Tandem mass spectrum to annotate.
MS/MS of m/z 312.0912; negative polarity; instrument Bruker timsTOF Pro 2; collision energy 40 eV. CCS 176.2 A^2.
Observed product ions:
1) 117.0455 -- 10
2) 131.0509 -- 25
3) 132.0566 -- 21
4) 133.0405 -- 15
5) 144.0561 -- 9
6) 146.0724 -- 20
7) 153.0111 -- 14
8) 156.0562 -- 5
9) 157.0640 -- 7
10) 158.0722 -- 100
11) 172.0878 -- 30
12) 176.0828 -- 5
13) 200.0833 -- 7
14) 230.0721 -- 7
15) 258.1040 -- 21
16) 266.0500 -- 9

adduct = [M-H]-
formula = C17H16ClN3O
smiles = [nH]1c(N2CCOC(c3ccccc3Cl)C2)nc2ccccc12
name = 2-[2-(2-chlorophenyl)morpholin-4-yl]-1H-1,3-benzodiazole
